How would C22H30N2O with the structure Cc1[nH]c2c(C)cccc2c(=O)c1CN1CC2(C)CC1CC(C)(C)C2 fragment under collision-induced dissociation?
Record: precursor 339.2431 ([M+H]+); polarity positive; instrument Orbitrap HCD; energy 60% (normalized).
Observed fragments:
137.133 | 2 (C10H17+); 154.159 | 11 (C10H20N+); 158.097 | 9 (C11H12N+); 186.091 | 100 (C12H12NO+)
